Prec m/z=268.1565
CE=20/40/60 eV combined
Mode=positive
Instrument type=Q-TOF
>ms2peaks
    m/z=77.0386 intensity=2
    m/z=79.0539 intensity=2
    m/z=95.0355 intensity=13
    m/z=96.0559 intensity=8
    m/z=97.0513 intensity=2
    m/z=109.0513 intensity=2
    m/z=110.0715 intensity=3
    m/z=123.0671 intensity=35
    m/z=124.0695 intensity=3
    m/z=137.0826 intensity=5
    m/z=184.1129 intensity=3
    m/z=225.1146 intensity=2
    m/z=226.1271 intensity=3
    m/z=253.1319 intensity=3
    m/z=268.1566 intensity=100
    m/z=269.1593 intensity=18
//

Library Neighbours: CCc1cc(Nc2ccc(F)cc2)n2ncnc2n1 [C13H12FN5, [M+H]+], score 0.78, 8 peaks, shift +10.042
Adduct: [M+H]+
Formula: C15H17N5
Fragments: 253.1319 C14H15N5+
Neutral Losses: CH3 (a methyl radical) to 253.1319
Groups: aniline nitrogen; benzene ring; pyrimidine
Smiles: CCc1ccc(Nc2cc(CC)nc3ncnn23)cc1
Name: 5-ethyl-N-(4-ethylphenyl)-[1,2,4]triazolo[1,5-a]pyrimidin-7-amine
